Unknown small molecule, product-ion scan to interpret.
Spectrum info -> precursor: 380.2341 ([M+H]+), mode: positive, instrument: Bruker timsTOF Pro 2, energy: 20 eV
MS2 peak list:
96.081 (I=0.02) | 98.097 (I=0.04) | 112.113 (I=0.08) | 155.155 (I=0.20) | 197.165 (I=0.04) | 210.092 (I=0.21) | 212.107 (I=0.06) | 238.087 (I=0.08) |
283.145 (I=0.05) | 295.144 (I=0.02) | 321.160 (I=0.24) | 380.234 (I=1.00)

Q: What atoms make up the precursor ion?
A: C23H30N3O2+
Q: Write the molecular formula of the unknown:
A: C23H29N3O2
Q: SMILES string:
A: COc1ccc2ccccc2c1-c1cc(CN2CCC(NC(C)C)CC2)on1
